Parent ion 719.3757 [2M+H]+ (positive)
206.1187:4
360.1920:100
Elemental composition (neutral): C19H25N3O4. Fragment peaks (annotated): 360.1920 C19H26N3O4+, 206.1187 C12H16NO2+. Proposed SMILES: NC(=O)C1CCC(NC(=O)N2CCC(c3ccccc3C(=O)O)CC2)C1. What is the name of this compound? rac-2-(1-{[(1R,3S)-3-carbamoylcyclopentyl]carbamoyl}piperidin-4-yl)benzoic acid. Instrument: Bruker timsTOF Pro 2. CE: 20 eV. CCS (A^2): 269.2.
